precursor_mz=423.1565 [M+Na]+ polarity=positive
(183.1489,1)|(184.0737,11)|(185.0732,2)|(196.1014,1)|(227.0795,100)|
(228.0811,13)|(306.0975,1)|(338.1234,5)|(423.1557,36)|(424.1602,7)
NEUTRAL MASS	400.1666
FORMULA	C21H25ClN4O2
PRECURSOR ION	C21H25ClN4NaO2+
FRAGMENTS	227.0795 C11H12N2NaO2+; 184.0737 C10H11NNaO+
SMILES	CC(=O)Nc1cccc(C(C)NC(=O)N2CCN(c3cccc(Cl)c3)CC2)c1
INSTRUMENT	Bruker timsTOF Pro 2
COLLISION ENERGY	40 eV
CCS	198.0
